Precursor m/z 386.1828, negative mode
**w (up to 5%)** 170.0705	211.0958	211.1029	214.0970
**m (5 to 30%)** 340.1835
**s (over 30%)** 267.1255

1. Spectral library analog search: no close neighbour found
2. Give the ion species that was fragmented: [M+HCOO]-
3. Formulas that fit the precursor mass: C14H28FNO7 (-1.1 ppm), C18H23N5O2 (-1.7 ppm), C10H25ClFN9O (-2.5 ppm); 30 CHNOPSFCl formulas within 10 ppm
4. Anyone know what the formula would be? C18H23N5O2
5. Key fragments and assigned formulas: 267.1255 C15H15N4O-
6. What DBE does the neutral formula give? 10
7. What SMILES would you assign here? CNC(=O)CC1(O)CCCN(c2cc(C)nc(-c3ccccn3)n2)C1
8. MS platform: Bruker timsTOF Pro 2
9. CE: 20/40 eV combined
10. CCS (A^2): 197.9
